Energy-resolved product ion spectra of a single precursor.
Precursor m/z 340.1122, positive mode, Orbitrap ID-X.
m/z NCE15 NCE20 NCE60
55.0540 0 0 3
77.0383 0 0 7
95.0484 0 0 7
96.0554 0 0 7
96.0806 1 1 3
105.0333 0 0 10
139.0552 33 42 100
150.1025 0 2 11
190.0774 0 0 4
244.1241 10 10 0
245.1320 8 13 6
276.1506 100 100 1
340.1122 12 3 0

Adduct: [M+H]+
Formula: C15H18FN3O3S
Smiles: O=S(=O)(Cc1ccc(OC)c(F)c1)c1nnc2n1CCCCC2
